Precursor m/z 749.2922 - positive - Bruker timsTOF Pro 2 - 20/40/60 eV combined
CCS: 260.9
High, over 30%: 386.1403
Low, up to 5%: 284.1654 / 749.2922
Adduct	[2M+Na]+
Formula	C19H25NO4S
